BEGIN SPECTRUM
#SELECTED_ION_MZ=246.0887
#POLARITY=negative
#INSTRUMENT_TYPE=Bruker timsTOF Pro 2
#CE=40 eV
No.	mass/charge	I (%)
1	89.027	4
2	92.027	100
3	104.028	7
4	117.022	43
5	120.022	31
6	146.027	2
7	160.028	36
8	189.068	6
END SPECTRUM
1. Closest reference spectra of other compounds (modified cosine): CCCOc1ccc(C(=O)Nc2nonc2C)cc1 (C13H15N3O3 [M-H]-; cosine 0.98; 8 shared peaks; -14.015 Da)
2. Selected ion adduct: [M-H]-
3. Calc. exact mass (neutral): 247.0957
4. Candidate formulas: C12H13N3O3 (+1.2 ppm), C9H17ClF3NO (+3.6 ppm), C11H18ClNO3 (-6.3 ppm), C10H10FN7 (-8.9 ppm); 14 CHNOPSFCl formulas within 10 ppm
5. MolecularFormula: C12H13N3O3
6. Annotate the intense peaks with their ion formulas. 117.022 C7H3NO-, 89.027 C6H3N-
7. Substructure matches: amide; benzene ring
8. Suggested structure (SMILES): n1onc(C)c1NC(=O)c1ccc(OCC)cc1
